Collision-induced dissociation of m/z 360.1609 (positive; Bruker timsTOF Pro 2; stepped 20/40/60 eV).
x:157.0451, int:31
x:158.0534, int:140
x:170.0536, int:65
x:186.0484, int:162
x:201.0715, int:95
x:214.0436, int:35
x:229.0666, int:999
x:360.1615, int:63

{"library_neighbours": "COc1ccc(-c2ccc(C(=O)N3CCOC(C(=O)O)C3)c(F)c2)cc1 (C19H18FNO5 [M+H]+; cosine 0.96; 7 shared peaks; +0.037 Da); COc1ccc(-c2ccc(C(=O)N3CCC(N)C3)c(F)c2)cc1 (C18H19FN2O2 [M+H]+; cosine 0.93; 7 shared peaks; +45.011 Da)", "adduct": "[M+H]+", "candidate_formulas": "C20H22FNO4 (+0.9 ppm), C18H27F2NS2 (-4.7 ppm), C12H23F2N3O7 (+9.0 ppm); 63 CHNOPSFCl formulas within 10 ppm", "formula": "C20H22FNO4", "precursor_ion": "C20H23FNO4+", "rdbe": "10", "smiles": "COCC1CN(C(=O)c2ccc(-c3ccc(OC)cc3)cc2F)CCO1"}
